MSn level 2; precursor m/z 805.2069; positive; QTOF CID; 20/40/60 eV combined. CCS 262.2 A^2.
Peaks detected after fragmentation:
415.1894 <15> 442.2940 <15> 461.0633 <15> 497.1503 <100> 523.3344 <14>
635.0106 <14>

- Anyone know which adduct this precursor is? [2M+Na]+
- What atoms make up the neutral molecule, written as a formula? C19H19ClFN3O3
